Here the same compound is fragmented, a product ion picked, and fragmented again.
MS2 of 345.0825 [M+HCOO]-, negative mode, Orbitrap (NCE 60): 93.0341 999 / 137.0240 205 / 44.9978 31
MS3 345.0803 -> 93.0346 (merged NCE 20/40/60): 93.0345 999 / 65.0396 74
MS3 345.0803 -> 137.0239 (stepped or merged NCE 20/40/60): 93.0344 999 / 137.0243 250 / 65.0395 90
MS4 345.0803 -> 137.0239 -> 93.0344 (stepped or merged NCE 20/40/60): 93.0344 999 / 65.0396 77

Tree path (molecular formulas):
C14H17O10- -(C8H12O9)-> C6H5O-
C14H17O10- -(C7H12O7)-> C7H5O3- -(CO2)-> C6H5O-
Formula: C13H16O8
Class: Organooxygen compounds / Carbohydrates and carbohydrate conjugates
Np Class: Shikimates and Phenylpropanoids; Phenolic acids (C6-C1)
Smiles: O=C(O)c1ccc(OC2OC(CO)C(O)C(O)C2O)cc1
Name: 4-(beta-D-glucosyloxy)benzoic acid
